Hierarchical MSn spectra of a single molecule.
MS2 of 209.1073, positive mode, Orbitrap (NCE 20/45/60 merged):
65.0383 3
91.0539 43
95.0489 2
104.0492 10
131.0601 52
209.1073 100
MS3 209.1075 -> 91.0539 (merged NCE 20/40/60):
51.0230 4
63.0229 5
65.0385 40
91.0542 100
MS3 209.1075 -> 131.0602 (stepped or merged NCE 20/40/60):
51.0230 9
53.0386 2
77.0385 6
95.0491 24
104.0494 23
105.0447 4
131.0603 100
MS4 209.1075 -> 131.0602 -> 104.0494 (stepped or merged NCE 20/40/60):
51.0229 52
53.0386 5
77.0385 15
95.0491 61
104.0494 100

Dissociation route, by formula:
C14H13N2+ -(C7H6N2)-> C7H7+
C14H13N2+ -(C6H6)-> C8H7N2+ -(CHN)-> C7H6N+
Question: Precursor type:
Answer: [M+H]+
Question: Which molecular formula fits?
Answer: C14H12N2
Question: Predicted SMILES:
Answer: c1(Cc2ccccc2)nc2ccccc2[nH]1
Question: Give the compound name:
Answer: Bendazol
